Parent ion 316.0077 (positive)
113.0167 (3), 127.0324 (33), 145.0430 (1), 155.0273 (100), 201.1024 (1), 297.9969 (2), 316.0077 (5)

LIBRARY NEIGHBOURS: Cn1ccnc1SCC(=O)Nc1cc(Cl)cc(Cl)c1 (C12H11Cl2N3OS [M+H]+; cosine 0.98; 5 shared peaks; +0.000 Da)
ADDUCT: [M+H]+
CANDIDATE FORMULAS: C12H11Cl2N3OS (+1.4 ppm), C11H11ClN3O2PS (+1.9 ppm), C10H7ClFN5O2S (+3.6 ppm), C17H8Cl2FN (-4.3 ppm); 36 CHNOPSFCl formulas within 5 ppm
FORMULA: C12H11Cl2N3OS
FRAGMENTS: 155.0273 C6H7N2OS+, 127.0324 C5H7N2S+
NAME: N-(2,5-dichlorophenyl)-2-[(1-methyl-1H-imidazol-2-yl)sulfanyl]acetamide
SMILES: c1c(Cl)ccc(Cl)c1NC(=O)CSc1nccn1C
INSTRUMENT: Orbitrap ID-X
COLLISION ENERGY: NCE 30
